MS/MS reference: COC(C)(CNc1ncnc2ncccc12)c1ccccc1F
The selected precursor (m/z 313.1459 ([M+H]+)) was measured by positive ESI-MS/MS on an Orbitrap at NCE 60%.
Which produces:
**++ [5-30%]** 120.0551, 132.0552, 160.0864, 223.0670, 264.0934, 281.1205
**+++ [above 30% of base peak]** 109.0443, 115.0538, 133.0444, 135.0600, 146.0708, 147.0662, 171.0661, 213.0821, 220.0869, 240.0930
